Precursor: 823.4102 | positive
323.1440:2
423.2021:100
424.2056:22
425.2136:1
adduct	[2M+Na]+
formula	C21H28N4O4
instrument	Bruker timsTOF Pro 2
collision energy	20 eV
ccs	278.7
